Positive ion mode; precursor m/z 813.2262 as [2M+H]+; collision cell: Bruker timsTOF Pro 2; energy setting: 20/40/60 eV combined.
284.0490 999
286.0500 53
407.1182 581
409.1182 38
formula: C21H18N4O3S
fragments: 284.0490 C14H10N3O2S+
groups: amide; methoxy; aniline nitrogen; benzene ring; thiazole; pyrimidine
smiles: c1(NC(=O)c2ccc(NCc3cc(=O)n4ccsc4n3)cc2)ccc(OC)cc1
